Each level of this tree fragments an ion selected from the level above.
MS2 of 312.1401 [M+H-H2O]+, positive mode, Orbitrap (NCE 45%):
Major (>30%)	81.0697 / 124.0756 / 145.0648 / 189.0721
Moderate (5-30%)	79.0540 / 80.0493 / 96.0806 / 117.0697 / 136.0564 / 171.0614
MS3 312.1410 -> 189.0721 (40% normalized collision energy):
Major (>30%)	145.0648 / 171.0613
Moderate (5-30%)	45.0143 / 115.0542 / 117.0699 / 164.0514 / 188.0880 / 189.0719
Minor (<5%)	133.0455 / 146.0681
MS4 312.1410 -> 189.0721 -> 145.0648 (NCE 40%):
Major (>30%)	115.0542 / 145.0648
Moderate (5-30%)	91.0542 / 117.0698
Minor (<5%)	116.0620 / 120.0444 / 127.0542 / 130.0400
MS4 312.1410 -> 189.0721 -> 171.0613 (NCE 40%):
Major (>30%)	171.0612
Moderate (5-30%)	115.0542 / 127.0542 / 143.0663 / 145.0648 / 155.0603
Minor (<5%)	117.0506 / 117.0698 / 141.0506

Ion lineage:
C17H19BNO4+ -(C7H9NO)-> C10H10BO3+ -(BHO2)-> C10H9O+
C17H19BNO4+ -(C7H9NO)-> C10H10BO3+ -(H2O)-> C10H8BO2+
Chemical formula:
C17H20BNO5
Which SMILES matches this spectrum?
O=C(NC(Cc1coc2ccccc12)B(O)O)C1CC2CCC1O2
